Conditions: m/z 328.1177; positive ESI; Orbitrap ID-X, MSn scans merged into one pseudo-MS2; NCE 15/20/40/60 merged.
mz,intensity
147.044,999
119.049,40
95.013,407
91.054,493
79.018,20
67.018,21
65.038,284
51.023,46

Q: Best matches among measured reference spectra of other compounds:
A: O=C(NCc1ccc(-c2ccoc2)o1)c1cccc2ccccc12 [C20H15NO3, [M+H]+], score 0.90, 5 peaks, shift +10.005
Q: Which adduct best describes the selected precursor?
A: [M+H]+
Q: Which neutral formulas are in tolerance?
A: C18H17NO5 (-0.8 ppm), C11H17N7O3S (-2.9 ppm), C19H21NS2 (-3.4 ppm), C11H19F6NOS (+3.9 ppm), C9H16F3N7OS (+4.6 ppm); 27 CHNOPSFCl formulas within 5 ppm
Q: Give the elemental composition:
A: C18H17NO5
Q: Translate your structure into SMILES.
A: COc1ccccc1OCC(=O)NCc1ccc(-c2ccco2)o1
